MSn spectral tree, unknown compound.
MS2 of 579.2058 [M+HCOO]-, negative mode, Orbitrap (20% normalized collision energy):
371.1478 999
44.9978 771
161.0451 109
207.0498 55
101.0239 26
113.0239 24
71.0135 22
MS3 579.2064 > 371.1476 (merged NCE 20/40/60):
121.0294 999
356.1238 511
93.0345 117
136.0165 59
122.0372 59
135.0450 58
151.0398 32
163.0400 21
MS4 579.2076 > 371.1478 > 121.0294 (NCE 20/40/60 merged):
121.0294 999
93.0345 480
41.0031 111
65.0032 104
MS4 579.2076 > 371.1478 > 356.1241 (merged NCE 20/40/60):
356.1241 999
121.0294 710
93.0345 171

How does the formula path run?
C28H35O13- -(C7H12O7)-> C21H23O6- -(C14H18O4)-> C7H5O2-
C28H35O13- -(C7H12O7)-> C21H23O6- -(CH3)-> C20H20O6-
{"formula": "C27H34O11", "name": "Phillyrin", "smiles": "COc1ccc(C2OCC3C(c4ccc(OC5OC(CO)C(O)C(O)C5O)c(OC)c4)OCC23)cc1OC", "main_family": "Oleaceae"}
